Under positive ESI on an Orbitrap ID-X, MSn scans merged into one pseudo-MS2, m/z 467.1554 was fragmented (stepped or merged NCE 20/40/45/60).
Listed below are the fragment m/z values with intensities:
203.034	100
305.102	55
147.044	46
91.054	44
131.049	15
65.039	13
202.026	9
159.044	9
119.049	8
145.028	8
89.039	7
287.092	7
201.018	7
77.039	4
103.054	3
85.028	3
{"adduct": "[M+H]+", "formula": "C22H26O11", "smiles": "c1cc2c(OCC(O)C(C)(C)OC3OC(CO)C(O)C(O)C3O)c3ccc(=O)oc3cc2o1"}
